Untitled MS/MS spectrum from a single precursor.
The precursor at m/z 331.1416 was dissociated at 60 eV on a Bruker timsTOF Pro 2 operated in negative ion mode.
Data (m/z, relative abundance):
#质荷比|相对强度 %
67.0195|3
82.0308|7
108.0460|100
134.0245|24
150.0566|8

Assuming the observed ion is [M-H]-, M is 331.1416 + 1.0073 = 332.1489 Da.
10 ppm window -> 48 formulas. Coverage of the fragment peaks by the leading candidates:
C16H20N4O4 +1.3 ppm, 100%
C13H21FN4O5 -2.2 ppm, 100%
C14H25N2O5P -3.7 ppm, 100%
C11H21ClN8O2 +3.8 ppm, 100%
C10H21N8O3P +4.4 ppm, 100%
Candidate C16H20N4O4 preferred (+1.3 ppm, RDBE 9); candidates such as C13H21FN4O5 achieve the same coverage only with more heteroatom kinds.
Fragment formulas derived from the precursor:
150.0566 C8H8NO2-, loss of C8H11N3O2
134.0245 C7H4NO2-, loss of C9H15N3O2
108.0460 C6H6NO-, loss of C10H13N3O3
82.0308 C4H4NO-, loss of C12H15N3O3
Substructures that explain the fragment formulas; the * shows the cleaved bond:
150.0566 *Oc1cccc(NC(C)=O)c1
134.0245 *Oc1cccc(NC(*)=O)c1
108.0460 *Nc1cccc(O*)c1
82.0308 *c1cc(C)on1
Compound: N-{3-[2-({[(5-methyl-1,2-oxazol-3-yl)methyl]carbamoyl}amino)ethoxy]phenyl}acetamide. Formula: C16H20N4O4. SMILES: CC(=O)Nc1cccc(OCCNC(=O)NCc2cc(C)on2)c1.
